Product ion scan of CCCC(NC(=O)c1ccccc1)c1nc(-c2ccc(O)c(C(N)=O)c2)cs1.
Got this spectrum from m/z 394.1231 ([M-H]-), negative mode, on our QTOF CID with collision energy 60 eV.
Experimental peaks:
HIGH (above 30% of base peak): 147.999 149.007 174.002 [C9H4NOS-]
MID (5-30%): 117.034 [C8H5O-] 146.007 [C8H4NS-] 160.041 172.994 [C9H3NOS-] 176.018 [C9H6NOS-] 192.013 201.013 [C10H5N2OS-] 201.997 [C10H4NO2S-] 219.024 246.034 [C11H8N3O2S-]
LOW (below 5%): 142.030 191.005 203.029 [C10H7N2OS-] 228.024 [C11H6N3OS-]
CCS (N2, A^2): 200.1
